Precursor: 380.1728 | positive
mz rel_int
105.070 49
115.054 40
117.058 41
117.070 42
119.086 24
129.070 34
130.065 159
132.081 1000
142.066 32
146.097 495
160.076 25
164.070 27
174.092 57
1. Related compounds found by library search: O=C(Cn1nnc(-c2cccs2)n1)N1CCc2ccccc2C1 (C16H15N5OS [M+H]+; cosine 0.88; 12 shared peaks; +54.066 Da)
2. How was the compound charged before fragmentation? [M+H]+
3. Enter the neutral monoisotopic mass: 379.1644
4. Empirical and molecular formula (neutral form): C20H21N5O3
5. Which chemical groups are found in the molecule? amide; methoxy; benzene ring
6. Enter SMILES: COc1ccc(-c2nnn(CC(=O)N3CCc4ccccc4C3)n2)cc1OC
7. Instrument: Bruker timsTOF Pro 2
8. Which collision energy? 40 eV
9. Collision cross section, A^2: 201.6
